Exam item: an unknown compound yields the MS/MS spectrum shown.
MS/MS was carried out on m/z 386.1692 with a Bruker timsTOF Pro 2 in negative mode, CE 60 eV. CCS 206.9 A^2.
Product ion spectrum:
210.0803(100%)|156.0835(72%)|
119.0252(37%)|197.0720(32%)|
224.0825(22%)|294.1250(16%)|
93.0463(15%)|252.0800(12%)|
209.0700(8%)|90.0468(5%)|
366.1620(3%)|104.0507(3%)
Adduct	[M-H]-
Neutral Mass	387.1758
Precursor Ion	C21H22F2N3O2-
Fragments	210.0803 C13H10N2O-, 156.0835 C8H11FNO-, 119.0252 C6H3N2O-
Formula	C21H23F2N3O2
Rdbe	11
Groups	amide; benzene ring; pyridine
Smiles	CC1(C(=O)NCc2ccc(C(=O)Nc3ccncc3)cc2)CCC(F)(F)CC1
